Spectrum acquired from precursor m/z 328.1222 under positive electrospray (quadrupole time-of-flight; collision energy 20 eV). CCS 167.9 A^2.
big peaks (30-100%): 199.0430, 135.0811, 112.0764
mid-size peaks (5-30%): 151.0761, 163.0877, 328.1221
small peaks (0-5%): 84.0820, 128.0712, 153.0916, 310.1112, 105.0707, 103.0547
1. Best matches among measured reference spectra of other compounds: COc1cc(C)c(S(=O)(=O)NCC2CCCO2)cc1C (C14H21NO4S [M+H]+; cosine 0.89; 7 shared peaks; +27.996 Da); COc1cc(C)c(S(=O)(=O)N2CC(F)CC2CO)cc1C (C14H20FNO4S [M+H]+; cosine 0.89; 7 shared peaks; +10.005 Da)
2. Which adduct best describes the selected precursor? [M+H]+
3. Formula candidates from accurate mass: C15H21NO5S (+2.7 ppm), C7H17F4N5O5 (-5.1 ppm), C15H18FNO6 (+9.5 ppm); 46 CHNOPSFCl formulas within 10 ppm
4. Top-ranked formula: C15H21NO5S
5. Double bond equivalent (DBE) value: 6
6. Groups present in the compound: carboxylic acid, methoxy, sulfonamide, benzene ring
7. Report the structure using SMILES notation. COc1cc(C)c(S(=O)(=O)N(C)C2CC(C(=O)O)C2)c(C)c1
